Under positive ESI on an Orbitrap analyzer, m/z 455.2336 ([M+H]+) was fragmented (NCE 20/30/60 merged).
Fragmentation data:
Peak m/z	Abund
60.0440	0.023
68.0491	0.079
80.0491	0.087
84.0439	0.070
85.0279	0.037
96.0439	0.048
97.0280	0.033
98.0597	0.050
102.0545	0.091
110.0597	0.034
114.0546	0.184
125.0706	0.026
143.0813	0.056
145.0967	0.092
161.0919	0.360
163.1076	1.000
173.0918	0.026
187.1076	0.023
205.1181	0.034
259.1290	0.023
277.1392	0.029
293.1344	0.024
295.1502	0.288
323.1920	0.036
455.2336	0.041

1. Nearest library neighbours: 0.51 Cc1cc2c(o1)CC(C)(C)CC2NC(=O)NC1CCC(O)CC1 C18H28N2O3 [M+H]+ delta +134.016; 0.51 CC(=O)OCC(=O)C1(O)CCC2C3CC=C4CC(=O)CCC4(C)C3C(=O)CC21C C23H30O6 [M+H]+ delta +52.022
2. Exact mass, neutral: 454.2275
3. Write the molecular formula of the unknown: C17H34N4O10
4. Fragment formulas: 295.1502 C11H23N2O7+; 163.1076 C6H15N2O3+; 161.0919 C6H13N2O3+
5. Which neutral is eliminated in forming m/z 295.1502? C6H12N2O3
6. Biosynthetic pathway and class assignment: Carbohydrates; Polyols; Amino cyclitols
7. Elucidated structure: NCC1OC(OC2C(N)CC(N)C(O)C2OC2OC(CO)C(O)C2O)C(N)C(O)C1O
8. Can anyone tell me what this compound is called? ribostamycin
